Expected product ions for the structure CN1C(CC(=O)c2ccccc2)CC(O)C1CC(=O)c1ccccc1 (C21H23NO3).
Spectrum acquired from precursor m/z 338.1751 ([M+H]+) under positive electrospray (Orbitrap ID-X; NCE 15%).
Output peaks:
dominant (30-100%): 218.118 [C13H16NO2+]
intermediate (5-30%): 98.060 [C5H8NO+] / 200.107 [C13H14NO+] / 338.175 [C21H24NO3+]
